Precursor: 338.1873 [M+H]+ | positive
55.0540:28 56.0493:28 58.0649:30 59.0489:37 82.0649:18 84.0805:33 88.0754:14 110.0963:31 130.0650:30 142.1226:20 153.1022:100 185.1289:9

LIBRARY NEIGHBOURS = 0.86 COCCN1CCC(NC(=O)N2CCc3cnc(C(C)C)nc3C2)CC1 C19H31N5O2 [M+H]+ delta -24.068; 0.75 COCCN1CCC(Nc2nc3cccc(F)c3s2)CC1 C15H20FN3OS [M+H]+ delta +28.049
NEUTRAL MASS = 337.1802
CANDIDATE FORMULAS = C17H24FN3O3 (-0.4 ppm), C13H23N9S (+0.9 ppm), C12H25ClFN7O (+2.1 ppm), C11H25FN7O2P (+2.6 ppm), C10H21F2N9O2 (+4.1 ppm); 16 CHNOPSFCl formulas within 5 ppm
FORMULA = C17H24FN3O3
FRAGMENTS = 153.1022 C8H13N2O+, 142.1226 C8H16NO+, 110.0963 C7H12N+, 84.0805 C5H10N+, 59.0489 C3H7O+, 58.0649 C3H8N+, 56.0493 C3H6N+, 55.0540 C4H7+
DIAGNOSTIC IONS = 84.0805 = tetrahydropyridinium (piperidine type)
GROUPS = amide; methoxy; tertiary amine; benzene ring; piperidine; aryl fluoride
SMILES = COCCN1CCC(NC(=O)C(=O)Nc2ccc(C)cc2F)CC1
INSTRUMENT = Orbitrap ID-X
COLLISION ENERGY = 60% (normalized)
